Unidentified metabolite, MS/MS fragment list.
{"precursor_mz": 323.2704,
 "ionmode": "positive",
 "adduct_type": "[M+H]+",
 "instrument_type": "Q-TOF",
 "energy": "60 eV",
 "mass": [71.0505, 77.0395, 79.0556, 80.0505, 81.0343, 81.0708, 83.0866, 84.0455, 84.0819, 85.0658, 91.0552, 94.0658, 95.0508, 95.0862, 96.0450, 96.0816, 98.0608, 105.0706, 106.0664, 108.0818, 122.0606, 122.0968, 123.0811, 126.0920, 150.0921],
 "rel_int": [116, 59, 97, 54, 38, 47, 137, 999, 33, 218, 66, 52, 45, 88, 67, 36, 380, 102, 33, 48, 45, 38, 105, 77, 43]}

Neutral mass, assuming [M+H]+: 323.2704 - 1.0073 = 322.2631 Da.
Exam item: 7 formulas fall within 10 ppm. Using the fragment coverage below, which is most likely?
C19H34N2O2 +3.4 ppm, 100%
C12H31FN8O +8.2 ppm, 23%
C24H34 -9.1 ppm, 20%
Formula C19H34N2O2 matches the most product ion signal (+3.4 ppm, 4 rings plus double bonds).
Taking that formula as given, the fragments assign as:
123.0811 C8H11O+, loss of C11H24N2O
105.0706 C8H9+, loss of C11H26N2O2
98.0608 C5H8NO+, loss of C14H27NO
85.0658 C5H9O+, loss of C14H26N2O
84.0455 C4H6NO+, loss of C15H29NO
83.0866 C6H11+, loss of C13H24N2O2
71.0505 C4H7O+, loss of C15H28N2O
The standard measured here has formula C19H34N2O2 and structure CC(CCC1CCCCC1)NC1CCC(=O)NC1C1CCCO1.
